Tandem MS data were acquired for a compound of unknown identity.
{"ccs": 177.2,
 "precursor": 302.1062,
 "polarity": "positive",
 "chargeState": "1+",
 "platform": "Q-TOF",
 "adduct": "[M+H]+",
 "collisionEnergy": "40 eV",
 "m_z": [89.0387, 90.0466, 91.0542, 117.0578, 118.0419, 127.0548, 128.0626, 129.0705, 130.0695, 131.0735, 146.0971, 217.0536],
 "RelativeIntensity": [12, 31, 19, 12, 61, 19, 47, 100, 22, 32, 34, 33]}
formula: C16H16ClN3O
smiles: O=C(NC1CC1)c1ccc(CNc2ccc(Cl)cn2)cc1
